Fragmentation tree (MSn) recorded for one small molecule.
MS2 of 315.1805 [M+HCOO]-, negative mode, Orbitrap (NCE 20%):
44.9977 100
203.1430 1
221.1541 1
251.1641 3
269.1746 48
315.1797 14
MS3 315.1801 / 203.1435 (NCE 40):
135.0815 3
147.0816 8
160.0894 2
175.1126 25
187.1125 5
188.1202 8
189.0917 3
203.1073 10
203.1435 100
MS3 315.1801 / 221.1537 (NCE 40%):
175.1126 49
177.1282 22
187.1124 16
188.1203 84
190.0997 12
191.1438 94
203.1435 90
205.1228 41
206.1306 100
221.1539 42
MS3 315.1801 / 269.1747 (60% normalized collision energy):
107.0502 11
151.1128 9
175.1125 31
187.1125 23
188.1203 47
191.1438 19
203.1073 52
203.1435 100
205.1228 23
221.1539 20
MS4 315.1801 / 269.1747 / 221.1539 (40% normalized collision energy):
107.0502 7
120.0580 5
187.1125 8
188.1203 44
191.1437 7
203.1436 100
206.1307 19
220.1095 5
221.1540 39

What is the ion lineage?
C16H27O6-, minus C2H8O5 gives C14H19O-
C16H27O6-, minus C2H6O4 gives C14H21O2-
C16H27O6-, minus CH2O2 gives C15H25O4-, minus CH4O2 gives C14H21O2-
formula	C15H26O4
class	Organooxygen compounds / Alcohols and polyols
name	12-Hydroxy-6-epi-albrassitriol
smiles	CC1(C)CCCC2(C)C1C(O)C=C(CO)C2(O)CO
reported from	Aspergillus ustus
